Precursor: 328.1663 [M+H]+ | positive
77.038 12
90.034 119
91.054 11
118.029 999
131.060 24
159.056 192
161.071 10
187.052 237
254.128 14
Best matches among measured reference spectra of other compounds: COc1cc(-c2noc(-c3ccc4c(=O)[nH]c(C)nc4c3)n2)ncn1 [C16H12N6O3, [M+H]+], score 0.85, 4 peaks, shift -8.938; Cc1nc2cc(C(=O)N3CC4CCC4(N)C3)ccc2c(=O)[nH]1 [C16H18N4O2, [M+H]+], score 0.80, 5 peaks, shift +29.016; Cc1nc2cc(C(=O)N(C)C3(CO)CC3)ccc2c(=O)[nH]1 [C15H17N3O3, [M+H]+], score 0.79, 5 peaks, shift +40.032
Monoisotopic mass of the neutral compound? 327.1583
Empirical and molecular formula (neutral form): C18H21N3O3
Connectivity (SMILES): Cc1nc2cc(C(=O)N3CCCCC34CCOC4)ccc2c(=O)[nH]1
Which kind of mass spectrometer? Bruker timsTOF Pro 2
Collision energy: 60 eV
Collision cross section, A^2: 179.6
